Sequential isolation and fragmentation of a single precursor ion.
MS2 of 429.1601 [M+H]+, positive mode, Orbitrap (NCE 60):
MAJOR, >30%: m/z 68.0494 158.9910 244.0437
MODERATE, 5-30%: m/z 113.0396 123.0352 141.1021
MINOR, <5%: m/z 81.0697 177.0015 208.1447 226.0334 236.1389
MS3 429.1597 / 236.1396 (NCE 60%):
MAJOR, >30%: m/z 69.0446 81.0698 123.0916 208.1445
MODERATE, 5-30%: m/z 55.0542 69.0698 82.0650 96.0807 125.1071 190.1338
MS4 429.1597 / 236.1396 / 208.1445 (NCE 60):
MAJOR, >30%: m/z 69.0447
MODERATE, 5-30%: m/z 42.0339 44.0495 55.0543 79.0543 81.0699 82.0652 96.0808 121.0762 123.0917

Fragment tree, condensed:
C18H26FN4O5S+, minus C6H8FNO3S gives C12H18N3O2+, minus CO gives C11H18N3O+
Question: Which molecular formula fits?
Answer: C18H25FN4O5S
Question: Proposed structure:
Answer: NC(=O)N1CCCC(CNC(=O)C2CC(O)CN2S(=O)(=O)c2ccc(F)cc2)C1
